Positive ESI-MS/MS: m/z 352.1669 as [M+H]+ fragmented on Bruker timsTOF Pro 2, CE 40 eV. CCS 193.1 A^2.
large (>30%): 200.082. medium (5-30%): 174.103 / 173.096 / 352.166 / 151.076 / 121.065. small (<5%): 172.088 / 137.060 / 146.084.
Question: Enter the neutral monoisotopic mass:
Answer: 351.1583
Question: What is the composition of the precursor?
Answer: C20H22N3O3+
Question: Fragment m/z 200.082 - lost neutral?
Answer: C9H12O2
Question: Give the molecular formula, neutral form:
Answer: C20H21N3O3
Question: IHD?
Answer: 12
Question: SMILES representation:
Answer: COc1ccc(CC(=O)Nc2cccc(-c3nccn3C)c2)c(OC)c1
